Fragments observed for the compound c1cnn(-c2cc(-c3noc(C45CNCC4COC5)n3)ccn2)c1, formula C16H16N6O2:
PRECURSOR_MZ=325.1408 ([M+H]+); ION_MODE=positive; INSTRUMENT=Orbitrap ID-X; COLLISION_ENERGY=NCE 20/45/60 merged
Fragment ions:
strong (>30%): 44.0495 325.1405
medium (5-30%): 117.0572 171.0666 186.0775 187.0616 282.0989
weak (<5%): 55.0542 82.0650 83.0490 136.0506 254.1039
